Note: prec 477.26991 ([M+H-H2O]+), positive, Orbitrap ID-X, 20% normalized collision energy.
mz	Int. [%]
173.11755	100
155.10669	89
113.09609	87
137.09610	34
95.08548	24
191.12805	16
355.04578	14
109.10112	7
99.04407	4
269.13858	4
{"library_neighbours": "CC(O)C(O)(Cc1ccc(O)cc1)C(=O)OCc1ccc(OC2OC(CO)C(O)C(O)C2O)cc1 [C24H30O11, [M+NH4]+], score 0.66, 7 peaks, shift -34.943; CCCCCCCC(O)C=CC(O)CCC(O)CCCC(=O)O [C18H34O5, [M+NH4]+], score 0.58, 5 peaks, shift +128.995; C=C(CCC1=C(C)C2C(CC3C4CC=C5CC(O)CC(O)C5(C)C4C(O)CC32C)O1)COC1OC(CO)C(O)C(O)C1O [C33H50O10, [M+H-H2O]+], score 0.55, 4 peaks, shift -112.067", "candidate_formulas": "C19H39ClN8O5 (0.0 ppm), C23H42O11 (+1.0 ppm), C17H35F5N8O3 (-4.1 ppm), C25H34N8O3 (-4.4 ppm), C33H38N2S (-4.8 ppm); 82 CHNOPSFCl formulas within 5 ppm", "formula": "C23H42O11", "class": "Organic oxygen compounds > Organooxygen compounds > Carbohydrates and carbohydrate conjugates", "smiles": "CCC(C)C(CC(O)CC(=O)O)OC(=O)CC(O)CC(OC1OC(CO)C(O)C1O)C(C)CC"}
